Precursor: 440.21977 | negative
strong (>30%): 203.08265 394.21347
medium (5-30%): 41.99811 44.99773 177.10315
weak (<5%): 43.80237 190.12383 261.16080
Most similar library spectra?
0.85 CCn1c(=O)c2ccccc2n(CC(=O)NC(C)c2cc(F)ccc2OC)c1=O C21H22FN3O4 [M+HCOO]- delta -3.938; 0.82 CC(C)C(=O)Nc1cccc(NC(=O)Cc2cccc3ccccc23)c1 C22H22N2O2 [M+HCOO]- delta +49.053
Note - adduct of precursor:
[M+HCOO]-
exact_mass_neutral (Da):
395.2209
Determine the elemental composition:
C23H29N3O3
Any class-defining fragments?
41.99811 = cyanate
Annotated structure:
CC(NC(=O)C(c1ccccc1)N1CCC(O)CC1)C(=O)NCc1ccccc1
MS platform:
Orbitrap ID-X, MSn scans merged into one pseudo-MS2
Collision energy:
merged NCE 15/20/40/60
